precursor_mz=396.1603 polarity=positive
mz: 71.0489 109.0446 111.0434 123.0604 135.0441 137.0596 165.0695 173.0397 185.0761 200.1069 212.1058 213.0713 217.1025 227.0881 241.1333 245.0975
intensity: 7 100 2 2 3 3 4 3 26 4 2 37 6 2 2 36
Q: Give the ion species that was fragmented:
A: [M+H]+
Q: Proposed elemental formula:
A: C23H22FNO4
Q: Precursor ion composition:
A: C23H23FNO4+
Q: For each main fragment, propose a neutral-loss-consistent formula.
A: 245.0975 C15H14FO2+; 217.1025 C14H14FO+; 213.0713 C14H10FO+; 185.0761 C13H10F+; 109.0446 C7H6F+
Q: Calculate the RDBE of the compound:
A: 13
Q: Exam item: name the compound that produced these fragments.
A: 4-[({2-[(2-fluorobenzyl)oxy]-3-methoxybenzyl}amino)methyl]benzoic acid
Q: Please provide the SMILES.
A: COc1cccc(CNCc2ccc(C(=O)O)cc2)c1OCc1ccccc1F
Q: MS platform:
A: Orbitrap ID-X
Q: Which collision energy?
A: NCE 30
